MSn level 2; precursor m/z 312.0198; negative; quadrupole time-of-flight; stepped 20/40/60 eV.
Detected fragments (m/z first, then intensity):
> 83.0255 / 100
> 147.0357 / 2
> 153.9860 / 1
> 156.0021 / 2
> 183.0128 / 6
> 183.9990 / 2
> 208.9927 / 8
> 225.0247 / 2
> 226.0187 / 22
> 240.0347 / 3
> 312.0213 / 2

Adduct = [M-H]-
Formula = C12H9ClFN3O4
Smiles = Cc1nc(C(NC(=O)C(=O)O)c2ccc(Cl)c(F)c2)no1
